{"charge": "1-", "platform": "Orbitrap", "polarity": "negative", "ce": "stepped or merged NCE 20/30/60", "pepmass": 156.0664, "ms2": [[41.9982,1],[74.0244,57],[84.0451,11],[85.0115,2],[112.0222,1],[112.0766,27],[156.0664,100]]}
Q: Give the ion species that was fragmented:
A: [M-H]-
Q: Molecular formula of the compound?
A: C7H11NO3
Q: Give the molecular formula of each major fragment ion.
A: 112.0766 C6H10NO-; 84.0451 C4H6NO-; 74.0244 C2H4NO2-
Q: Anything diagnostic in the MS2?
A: 74.0244 = glycinate
Q: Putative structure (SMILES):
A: O=C(O)CNC(=O)C1CCC1
